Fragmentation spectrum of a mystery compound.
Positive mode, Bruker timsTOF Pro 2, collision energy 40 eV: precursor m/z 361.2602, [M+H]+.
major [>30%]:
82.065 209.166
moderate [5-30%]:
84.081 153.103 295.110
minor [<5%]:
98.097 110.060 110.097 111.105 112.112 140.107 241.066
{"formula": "C20H32N4O2", "smiles": "CC1CCCN(C(=O)CN2CCC(Oc3ccnc(CN(C)C)c3)C2)C1", "name": "2-[3-({2-[(dimethylamino)methyl]pyridin-4-yl}oxy)pyrrolidin-1-yl]-1-(3-methylpiperidin-1-yl)ethan-1-one"}
